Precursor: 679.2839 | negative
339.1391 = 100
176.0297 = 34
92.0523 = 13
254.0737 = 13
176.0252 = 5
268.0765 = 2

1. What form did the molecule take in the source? [2M-H]-
2. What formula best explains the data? C17H17FN6O
3. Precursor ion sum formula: C34H33F2N12O2-
4. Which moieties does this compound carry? amide; benzene ring; pyridine; aryl fluoride
5. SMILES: n1nnn(C(C)C)c1-c1ccc(NC(=O)Cc2cccnc2)cc1F
6. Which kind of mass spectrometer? Bruker timsTOF Pro 2
7. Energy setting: stepped 20/40/60 eV
8. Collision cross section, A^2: 251.4
